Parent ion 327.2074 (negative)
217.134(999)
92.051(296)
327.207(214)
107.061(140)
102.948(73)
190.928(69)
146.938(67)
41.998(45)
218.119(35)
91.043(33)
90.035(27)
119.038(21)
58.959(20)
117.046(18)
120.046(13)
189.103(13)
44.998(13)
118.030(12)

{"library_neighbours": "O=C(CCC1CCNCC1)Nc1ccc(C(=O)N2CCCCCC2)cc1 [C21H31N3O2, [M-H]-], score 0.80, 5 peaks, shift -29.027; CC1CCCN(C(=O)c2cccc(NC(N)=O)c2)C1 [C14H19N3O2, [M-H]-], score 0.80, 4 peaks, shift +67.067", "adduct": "[M-H]-", "neutral_mass": "328.2151", "formula": "C20H28N2O2", "precursor_ion": "C20H27N2O2-", "smiles": "O=C(Nc1ccc(C(=O)N2CCCCCC2)cc1)C1CCCCC1", "instrument": "Orbitrap ID-X, MSn scans merged into one pseudo-MS2", "collision_energy": "NCE 20/40/60/75 merged"}
